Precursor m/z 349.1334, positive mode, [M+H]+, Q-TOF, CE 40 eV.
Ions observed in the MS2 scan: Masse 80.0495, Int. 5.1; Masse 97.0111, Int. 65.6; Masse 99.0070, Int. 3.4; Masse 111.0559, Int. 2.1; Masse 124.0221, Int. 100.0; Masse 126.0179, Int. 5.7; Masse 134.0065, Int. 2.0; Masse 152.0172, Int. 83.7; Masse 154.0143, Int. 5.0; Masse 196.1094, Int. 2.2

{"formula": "C16H20N4O3S", "smiles": "CC(C)c1nnc(C2CN(C(=O)c3scnc3C3CC3)CCO2)o1", "name": "4-(4-cyclopropyl-1,3-thiazole-5-carbonyl)-2-[5-(propan-2-yl)-1,3,4-oxadiazol-2-yl]morpholine"}
